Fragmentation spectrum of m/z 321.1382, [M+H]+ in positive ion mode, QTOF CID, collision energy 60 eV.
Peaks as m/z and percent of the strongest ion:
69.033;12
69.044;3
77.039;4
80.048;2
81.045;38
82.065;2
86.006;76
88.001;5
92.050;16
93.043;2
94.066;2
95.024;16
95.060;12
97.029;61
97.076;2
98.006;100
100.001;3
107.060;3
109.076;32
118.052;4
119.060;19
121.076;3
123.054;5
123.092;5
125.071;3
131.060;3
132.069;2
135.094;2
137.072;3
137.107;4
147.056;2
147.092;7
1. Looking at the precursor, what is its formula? C15H21N4O2S+
2. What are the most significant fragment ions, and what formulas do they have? 119.060 C7H7N2+; 109.076 C6H9N2+; 98.006 C4H4NS+; 97.029 C5H5O2+; 95.024 C4H3N2O+; 92.050 C6H6N+; 86.006 C3H4NS+; 81.045 C4H5N2+
3. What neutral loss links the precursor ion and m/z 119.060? C8H14N2O2S
4. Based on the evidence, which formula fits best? C15H20N4O2S
5. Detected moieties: amide; pyrazole; thiazole
6. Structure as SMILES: CCn1cc(C2OCCC2C(=O)N(C)Cc2nccs2)cn1
